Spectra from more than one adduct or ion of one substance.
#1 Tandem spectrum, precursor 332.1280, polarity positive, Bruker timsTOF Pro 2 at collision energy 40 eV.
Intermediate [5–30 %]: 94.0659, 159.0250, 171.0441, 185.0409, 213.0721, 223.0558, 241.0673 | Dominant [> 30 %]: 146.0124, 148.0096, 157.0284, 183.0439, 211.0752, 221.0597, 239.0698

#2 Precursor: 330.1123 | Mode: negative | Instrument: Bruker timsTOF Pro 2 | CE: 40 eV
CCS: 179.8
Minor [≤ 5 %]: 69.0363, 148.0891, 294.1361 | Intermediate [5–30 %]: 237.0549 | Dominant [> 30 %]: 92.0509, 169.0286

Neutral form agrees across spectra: 331.1207 from 332.1280 as [M+H]+; 331.1196 from 330.1123 as [M-H]-.
FORMULA: C16H18ClN5O
FRAGMENTS: from the [M-H]- precursor, 237.0549 C10H10ClN4O-, 169.0286 C6H6ClN4-, 92.0509 C6H6N-
SMILES: Nc1ncnc(N2CCCC(C(=O)Nc3ccccc3)C2)c1Cl
